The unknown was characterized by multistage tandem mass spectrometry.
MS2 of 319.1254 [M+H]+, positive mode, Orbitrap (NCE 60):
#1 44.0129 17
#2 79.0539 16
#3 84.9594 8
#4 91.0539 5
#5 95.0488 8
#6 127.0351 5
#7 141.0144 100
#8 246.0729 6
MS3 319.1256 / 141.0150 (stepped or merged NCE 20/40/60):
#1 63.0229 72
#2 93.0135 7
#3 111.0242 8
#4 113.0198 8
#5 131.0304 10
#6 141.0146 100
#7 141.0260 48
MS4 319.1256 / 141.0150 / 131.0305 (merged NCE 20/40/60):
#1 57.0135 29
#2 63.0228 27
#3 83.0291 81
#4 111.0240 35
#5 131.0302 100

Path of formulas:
C17H17F2N2O2+, minus C10H14N2O gives C7H3F2O+
formula: C17H16F2N2O2
smiles: Fc1cccc(C(=O)Nc2cc(C(=O)NCC)ccc2C)c1F
